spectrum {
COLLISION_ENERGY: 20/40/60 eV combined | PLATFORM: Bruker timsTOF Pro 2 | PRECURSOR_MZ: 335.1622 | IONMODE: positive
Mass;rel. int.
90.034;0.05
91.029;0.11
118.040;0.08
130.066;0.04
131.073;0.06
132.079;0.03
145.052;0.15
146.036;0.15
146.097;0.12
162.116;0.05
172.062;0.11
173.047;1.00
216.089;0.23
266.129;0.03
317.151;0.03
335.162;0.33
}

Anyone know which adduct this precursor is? [M+H]+. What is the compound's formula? C18H18N6O. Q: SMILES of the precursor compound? CN1CCN(C(=O)c2cccnc2-n2cncn2)Cc2ccccc21.
